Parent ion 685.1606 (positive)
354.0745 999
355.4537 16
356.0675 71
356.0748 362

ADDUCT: [2M+Na]+
FORMULA: C14H19Cl2N3O2
INSTRUMENT: Bruker timsTOF Pro 2
COLLISION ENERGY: 40 eV
CCS: 240.9
